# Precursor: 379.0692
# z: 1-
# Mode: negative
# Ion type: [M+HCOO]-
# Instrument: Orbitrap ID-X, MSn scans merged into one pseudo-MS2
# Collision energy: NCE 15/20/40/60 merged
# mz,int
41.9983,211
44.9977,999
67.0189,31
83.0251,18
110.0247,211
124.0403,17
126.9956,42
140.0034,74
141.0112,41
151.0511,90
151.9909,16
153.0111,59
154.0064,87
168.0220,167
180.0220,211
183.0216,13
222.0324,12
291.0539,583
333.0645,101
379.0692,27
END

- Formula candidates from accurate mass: C10H15F4N2O4P (+1.3 ppm), C10H24ClN2O2PS2 (+1.4 ppm), C17H10N4O4 (+2.4 ppm), C16H15ClN2O4 (-3.1 ppm), C11H12F2N4O6 (-4.5 ppm); 46 CHNOPSFCl formulas within 5 ppm
- Anyone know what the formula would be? C16H15ClN2O4
- Looking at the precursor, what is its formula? C17H16ClN2O6-
- Major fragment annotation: 291.0539 C14H12ClN2O3-, 110.0247 C5H4NO2-, 41.9983 CNO-
- Proposed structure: o1ccc(C(=O)NCCN2Cc3cc(Cl)ccc3OCC2=O)c1
